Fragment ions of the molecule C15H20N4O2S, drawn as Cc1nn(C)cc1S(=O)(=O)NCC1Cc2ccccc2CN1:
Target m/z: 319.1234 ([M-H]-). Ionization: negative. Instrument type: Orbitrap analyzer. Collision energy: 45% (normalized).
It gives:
+++ (> 30 %): 159.024 [C5H7N2O2S-]	174.035
++ (5–30 %): 95.061 [C5H7N2-]
+ (≤ 5 %): 54.035 [C3H4N-]	64.970 [HO2S-]	133.008 [C3H5N2O2S-]	215.061	319.125 [C15H19N4O2S-]
